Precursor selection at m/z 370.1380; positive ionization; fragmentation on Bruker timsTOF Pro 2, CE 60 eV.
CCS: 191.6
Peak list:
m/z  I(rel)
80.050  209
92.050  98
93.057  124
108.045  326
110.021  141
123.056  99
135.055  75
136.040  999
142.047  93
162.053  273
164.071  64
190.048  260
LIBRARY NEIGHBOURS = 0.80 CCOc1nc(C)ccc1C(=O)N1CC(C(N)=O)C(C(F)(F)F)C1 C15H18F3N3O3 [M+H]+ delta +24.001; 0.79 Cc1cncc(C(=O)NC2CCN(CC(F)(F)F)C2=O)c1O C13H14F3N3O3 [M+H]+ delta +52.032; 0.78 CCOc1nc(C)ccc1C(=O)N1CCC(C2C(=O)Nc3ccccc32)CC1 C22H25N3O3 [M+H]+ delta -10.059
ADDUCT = [M+H]+
CANDIDATE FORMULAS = C17H18F3N3O3 (+1.9 ppm), C12H24F5N3S2 (-6.7 ppm), C15H18ClF2N7 (+7.3 ppm); 94 CHNOPSFCl formulas within 10 ppm
FORMULA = C17H18F3N3O3
PRECURSOR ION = C17H19F3N3O3+
FRAGMENTS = 190.048 C8H7F3NO+, 162.053 C7H7F3N+, 108.045 C6H6NO+
SMILES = CCOc1nc(C)ccc1C(=O)NCc1ccc(OCC(F)(F)F)nc1
